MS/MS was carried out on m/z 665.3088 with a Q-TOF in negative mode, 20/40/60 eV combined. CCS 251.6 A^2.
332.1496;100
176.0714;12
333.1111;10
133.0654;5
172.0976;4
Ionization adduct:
[2M-H]-
Molecular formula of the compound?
C18H23NO5
What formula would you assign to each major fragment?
332.1496 C18H22NO5-; 176.0714 C10H10NO2-; 172.0976 C8H14NO3-; 133.0654 C9H9O-
Q: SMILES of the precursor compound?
O=C(NCC(C(=O)O)C1CCOCC1)C1COc2ccccc2C1
Putative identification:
3-[(3,4-dihydro-2H-1-benzopyran-3-yl)formamido]-2-(oxan-4-yl)propanoic acid
